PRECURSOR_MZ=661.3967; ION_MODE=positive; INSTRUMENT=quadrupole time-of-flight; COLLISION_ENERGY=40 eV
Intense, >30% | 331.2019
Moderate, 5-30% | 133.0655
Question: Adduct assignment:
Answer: [2M+H]+
Question: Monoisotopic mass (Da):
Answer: 330.1943
Question: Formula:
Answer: C19H26N2O3
Question: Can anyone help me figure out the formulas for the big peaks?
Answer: 331.2019 C19H27N2O3+; 133.0655 C9H9O+
Question: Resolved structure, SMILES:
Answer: C1CN(C(=O)c2ccccc2CC)CCC1C1OCCC1C(N)=O
